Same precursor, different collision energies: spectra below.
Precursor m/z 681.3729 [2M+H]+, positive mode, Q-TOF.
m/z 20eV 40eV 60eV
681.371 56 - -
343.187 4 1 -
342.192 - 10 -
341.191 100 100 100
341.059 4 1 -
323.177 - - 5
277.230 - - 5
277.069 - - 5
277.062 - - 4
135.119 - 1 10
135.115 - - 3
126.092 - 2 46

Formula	C17H28N2O3S
Smiles	O=S1(=O)CC23CCC(CC2N1CC1CCNC(=O)CC1)C3(C)C
